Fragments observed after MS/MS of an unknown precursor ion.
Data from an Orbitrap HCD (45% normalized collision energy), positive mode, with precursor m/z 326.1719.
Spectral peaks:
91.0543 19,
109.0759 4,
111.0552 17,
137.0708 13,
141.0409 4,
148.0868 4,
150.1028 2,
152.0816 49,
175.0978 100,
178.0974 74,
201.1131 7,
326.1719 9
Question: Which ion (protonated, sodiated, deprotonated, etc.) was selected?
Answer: [M+H]+
Question: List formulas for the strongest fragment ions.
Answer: 178.0974 C9H12N3O+, 175.0978 C9H11N4+, 152.0816 C7H10N3O+, 137.0708 C7H9N2O+, 111.0552 C5H7N2O+
Question: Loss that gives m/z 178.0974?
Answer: C7H8N4
Question: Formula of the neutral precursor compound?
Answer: C16H19N7O
Question: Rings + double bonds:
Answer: 11
Question: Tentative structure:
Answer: COc1cc(N2CCN(c3ncnc4cc(C)[nH]c34)CC2)ncn1
